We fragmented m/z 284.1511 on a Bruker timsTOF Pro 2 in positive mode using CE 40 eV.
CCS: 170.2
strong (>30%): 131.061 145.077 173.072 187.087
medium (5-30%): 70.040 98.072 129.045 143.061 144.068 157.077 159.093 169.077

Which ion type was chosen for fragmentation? [M+H]+. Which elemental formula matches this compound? C15H17N5O. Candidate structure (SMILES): CCn1cnnc1C1CN(c2ccc(C#N)cc2)CCO1.
